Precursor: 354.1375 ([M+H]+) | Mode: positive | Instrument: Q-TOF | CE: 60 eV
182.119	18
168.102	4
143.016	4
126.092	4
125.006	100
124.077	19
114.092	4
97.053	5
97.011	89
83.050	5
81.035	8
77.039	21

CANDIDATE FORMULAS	C17H23NO5S (+1.5 ppm), C10H20F5N5OS (-1.8 ppm), C12H23F4NO4S (+5.2 ppm), C10H20FN7O4S (+5.9 ppm); 67 CHNOPSFCl formulas within 10 ppm
FORMULA	C17H23NO5S
FRAGMENTS	125.006 C6H5OS+; 97.011 C5H5S+; 77.039 C6H5+
DIAGNOSTIC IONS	77.039 = phenyl
GROUPS	amide, sulfone, benzene ring, morpholine
SMILES	CC1COCCN1C(=O)C1(S(=O)(=O)c2ccccc2)CCOCC1
